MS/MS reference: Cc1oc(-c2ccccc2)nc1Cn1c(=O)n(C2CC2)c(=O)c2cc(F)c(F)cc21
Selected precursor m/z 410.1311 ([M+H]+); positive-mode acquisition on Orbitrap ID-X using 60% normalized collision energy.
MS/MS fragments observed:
strong (>30%): 104.0492 172.0758
medium (5-30%): 69.0332 43.0177
